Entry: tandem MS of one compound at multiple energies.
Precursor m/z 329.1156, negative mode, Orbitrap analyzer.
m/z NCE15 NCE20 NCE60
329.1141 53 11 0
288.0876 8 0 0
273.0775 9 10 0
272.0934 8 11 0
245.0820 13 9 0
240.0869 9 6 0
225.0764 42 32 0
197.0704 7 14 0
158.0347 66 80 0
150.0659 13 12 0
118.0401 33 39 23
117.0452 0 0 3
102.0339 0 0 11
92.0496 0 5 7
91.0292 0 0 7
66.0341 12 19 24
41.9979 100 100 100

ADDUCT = [M-H]-
FRAGMENTS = 225.0764 C12H9N4O-, 118.0401 C6H4N3-, 41.9979 CNO-
FORMULA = C15H15FN6O2
SMILES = c12ccccc1nnn2CC(=O)N1CC(F)CC1c1nc(C)no1
